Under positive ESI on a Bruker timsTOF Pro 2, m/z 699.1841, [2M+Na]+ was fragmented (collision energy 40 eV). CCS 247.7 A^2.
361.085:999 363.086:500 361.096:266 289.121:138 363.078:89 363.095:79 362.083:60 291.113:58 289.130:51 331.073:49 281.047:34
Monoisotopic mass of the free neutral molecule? 338.0968. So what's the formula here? C15H19ClN4OS. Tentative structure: O=C(CCc1ccc(Cl)s1)NCc1nnc2n1CCCCC2. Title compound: 3-(5-chlorothiophen-2-yl)-N-({5H,6H,7H,8H,9H-[1,2,4]triazolo[4,3-a]azepin-3-yl}methyl)propanamide.
